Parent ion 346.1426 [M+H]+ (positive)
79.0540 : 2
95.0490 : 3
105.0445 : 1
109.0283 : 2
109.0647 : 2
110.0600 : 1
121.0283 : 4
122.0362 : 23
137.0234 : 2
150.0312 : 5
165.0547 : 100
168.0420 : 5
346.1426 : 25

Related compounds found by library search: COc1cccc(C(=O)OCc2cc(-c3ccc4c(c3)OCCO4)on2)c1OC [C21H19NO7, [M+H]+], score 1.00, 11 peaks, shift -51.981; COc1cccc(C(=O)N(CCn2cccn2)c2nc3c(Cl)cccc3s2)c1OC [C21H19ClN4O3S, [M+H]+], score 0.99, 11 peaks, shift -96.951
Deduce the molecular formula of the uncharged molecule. C22H19NO3
Give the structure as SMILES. COc1cccc(C(=O)Nc2ccc3c(c2)Cc2ccccc2-3)c1OC
What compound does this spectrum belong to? N-(9H-fluoren-2-yl)-2,3-dimethoxybenzamide
Instrument: Orbitrap ID-X
Collision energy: NCE 20/30/60 merged
